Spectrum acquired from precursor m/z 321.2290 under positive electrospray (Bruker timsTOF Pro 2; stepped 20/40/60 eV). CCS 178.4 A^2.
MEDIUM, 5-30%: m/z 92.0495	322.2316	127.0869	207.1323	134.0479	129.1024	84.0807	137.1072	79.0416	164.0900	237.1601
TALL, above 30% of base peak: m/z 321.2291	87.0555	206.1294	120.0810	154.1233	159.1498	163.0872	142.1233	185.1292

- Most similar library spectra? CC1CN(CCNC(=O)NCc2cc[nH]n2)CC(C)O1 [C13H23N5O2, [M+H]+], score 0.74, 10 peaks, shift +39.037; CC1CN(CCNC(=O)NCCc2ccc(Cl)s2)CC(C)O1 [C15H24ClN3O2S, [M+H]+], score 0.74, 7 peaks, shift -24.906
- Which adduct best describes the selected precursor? [M+H]+
- Calc. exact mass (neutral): 320.2212
- Formula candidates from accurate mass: C17H28N4O2 (+1.6 ppm), C16H32O6 (+5.7 ppm), C13H24N10 (+9.9 ppm), C17H33FO2S (+10.0 ppm); 14 CHNOPSFCl formulas within 10 ppm
- Deduce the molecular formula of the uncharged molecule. C17H28N4O2
- What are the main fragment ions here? 206.1294 C11H16N3O+; 120.0810 C8H10N+; 87.0555 C3H7N2O+
- Functional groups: tertiary amine, urea, pyridine, morpholine
- Propose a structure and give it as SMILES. CCC(NC(=O)NCCN1CC(C)OC(C)C1)c1ccncc1
- Which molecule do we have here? 3-[2-(2,6-dimethylmorpholin-4-yl)ethyl]-1-[1-(pyridin-4-yl)propyl]urea
